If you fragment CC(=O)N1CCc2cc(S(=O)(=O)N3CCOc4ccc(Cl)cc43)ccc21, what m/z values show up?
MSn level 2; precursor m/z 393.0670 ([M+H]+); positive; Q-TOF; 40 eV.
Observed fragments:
118.066,27 / 119.073,32 / 134.061,15 / 140.027,16 / 160.076,20 / 161.084,100 / 168.022,18 / 169.030,22
CCS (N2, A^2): 193.1
